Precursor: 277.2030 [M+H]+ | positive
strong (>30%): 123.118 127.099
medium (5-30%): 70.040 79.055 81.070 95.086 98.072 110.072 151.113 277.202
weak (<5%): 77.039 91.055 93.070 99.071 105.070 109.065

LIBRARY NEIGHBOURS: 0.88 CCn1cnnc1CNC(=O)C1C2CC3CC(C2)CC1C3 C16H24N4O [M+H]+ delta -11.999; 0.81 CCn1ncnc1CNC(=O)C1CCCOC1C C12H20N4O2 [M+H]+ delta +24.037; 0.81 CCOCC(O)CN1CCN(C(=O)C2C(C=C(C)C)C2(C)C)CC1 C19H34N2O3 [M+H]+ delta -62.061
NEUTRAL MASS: 276.1950
CANDIDATE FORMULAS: C15H24N4O (+2.6 ppm), C14H29ClN2O (-4.0 ppm), C15H32S2 (+4.3 ppm), C14H28O5 (+7.4 ppm); 8 CHNOPSFCl formulas within 10 ppm
FORMULA: C15H24N4O
RDBE: 6
GROUPS: amide
SMILES: CCn1cnnc1CNC(=O)C1C(C=C(C)C)C1(C)C
NAME: N-[(4-ethyl-4H-1,2,4-triazol-3-yl)methyl]-2,2-dimethyl-3-(2-methylprop-1-en-1-yl)cyclopropane-1-carboxamide
INSTRUMENT: Bruker timsTOF Pro 2
COLLISION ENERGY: 20/40/60 eV combined
CCS: 176.9
